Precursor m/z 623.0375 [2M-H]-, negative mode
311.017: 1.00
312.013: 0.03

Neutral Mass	312.0238
Formula	C12H12N2O4S2
Instrument	Bruker timsTOF Pro 2
Collision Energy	20 eV
Ccs	219.4
